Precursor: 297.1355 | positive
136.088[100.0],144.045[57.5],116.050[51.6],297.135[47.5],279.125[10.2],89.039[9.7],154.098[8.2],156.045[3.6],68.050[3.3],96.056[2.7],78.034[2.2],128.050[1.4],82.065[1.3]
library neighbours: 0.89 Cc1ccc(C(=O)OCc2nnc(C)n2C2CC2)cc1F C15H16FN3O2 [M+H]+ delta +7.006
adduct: [M+H]+
neutral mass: 296.1273
formula: C16H16N4O2
neutral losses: H2O (water) to 279.125
smiles: c1ccc2cc[nH]c2c1C(=O)OCc1nnc(C)n1C1CC1
name: (4-cyclopropyl-5-methyl-4H-1,2,4-triazol-3-yl)methyl 1H-indole-7-carboxylate
instrument: Bruker timsTOF Pro 2
collision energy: stepped 20/40/60 eV
ccs: 171.6
